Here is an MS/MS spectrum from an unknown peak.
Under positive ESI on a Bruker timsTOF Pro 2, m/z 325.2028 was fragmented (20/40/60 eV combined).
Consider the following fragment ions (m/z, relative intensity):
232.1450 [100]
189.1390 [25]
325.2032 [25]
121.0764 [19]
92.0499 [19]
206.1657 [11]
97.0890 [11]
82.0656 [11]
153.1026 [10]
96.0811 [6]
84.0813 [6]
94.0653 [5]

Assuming [M+H]+, what neutral mass results? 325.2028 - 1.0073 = 324.1955 Da.
Mass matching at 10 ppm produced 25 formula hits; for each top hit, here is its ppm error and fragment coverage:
C19H24N4O +1.6 ppm, 100%
C16H25FN4O2 -1.9 ppm, 100%
C9H22F2N10O +2.8 ppm, 83%
C16H28N4OS -8.8 ppm, 100%
Equal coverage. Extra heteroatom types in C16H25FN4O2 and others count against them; C19H24N4O stands (+1.6 ppm, RDBE 10).
Product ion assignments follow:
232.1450 C13H18N3O+, loss of C6H7N
206.1657 C12H20N3+, loss of C7H5NO
189.1390 C12H17N2+, loss of C7H8N2O
121.0764 C7H9N2+, loss of C12H16N2O
92.0499 C6H6N+, loss of C13H19N3O
Structural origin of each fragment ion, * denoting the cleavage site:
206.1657 *NC1CCN(Cc2ccccn2)CC1C
189.1390 *C1CCN(Cc2ccccn2)CC1C
ID: CC1CN(Cc2ccccn2)CCC1NC(=O)Nc1ccccc1  FORMULA: C19H24N4O
